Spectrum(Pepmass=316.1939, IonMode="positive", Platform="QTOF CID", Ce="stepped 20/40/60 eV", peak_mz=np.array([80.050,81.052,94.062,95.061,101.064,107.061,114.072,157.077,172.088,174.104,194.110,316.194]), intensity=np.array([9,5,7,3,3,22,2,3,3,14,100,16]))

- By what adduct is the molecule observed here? [M+H]+
- Write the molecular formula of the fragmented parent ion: C17H23FN5+
- Can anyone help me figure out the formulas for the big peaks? 194.110 C10H13FN3+, 174.104 C10H12N3+, 107.061 C6H7N2+, 80.050 C5H6N+
- Which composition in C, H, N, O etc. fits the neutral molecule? C17H22FN5
- Give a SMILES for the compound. CN(Cc1cccnc1)CC1CC(F)CN1Cc1ncccn1
